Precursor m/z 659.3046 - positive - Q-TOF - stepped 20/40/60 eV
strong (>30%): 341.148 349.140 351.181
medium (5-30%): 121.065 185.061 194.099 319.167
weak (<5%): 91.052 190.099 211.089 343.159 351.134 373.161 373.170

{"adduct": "[2M+Na]+", "neutral_mass": "318.1580", "precursor_ion": "C34H44N4NaO8+", "fragments": "341.148 C17H22N2NaO4+, 185.061 C12H9O2+, 121.065 C8H9O+", "diagnostic_ions": "121.065 = methoxybenzyl", "formula": "C17H22N2O4", "rdbe": "8", "groups": "amide, lactam, alcohol, methoxy, benzene ring", "smiles": "C=CC(O)C(=O)N1CCCN(Cc2ccc(OC)cc2)C(=O)C1"}
